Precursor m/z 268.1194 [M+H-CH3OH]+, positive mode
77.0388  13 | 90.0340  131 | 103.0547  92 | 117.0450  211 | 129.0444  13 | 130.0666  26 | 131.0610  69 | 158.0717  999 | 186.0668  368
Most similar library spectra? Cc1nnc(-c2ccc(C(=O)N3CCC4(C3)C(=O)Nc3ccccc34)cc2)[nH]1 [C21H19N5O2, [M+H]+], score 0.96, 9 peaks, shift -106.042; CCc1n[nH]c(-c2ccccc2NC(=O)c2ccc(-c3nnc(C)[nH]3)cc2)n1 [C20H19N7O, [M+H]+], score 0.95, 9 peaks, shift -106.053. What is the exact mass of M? 299.1382. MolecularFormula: C15H17N5O2. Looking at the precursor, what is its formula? C14H14N5O+. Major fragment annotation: 158.0717 C9H8N3+; 117.0450 C7H5N2+. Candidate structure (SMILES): COC(C)(C)c1noc(-c2ccc(-c3nnc(C)[nH]3)cc2)n1. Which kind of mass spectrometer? Bruker timsTOF Pro 2. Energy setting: 40 eV. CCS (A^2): 163.8.
